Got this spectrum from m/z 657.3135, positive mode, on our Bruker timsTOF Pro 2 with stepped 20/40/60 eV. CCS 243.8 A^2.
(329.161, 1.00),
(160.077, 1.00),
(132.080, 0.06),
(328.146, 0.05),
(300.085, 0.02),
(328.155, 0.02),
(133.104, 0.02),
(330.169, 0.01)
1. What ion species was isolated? [2M+H]+
2. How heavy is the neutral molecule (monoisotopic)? 328.1535
3. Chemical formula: C17H20N4O3
4. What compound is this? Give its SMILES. Cc1noc(C2CC(O)CN2C(=O)c2ccc3c(c2)N(C)CC3)n1
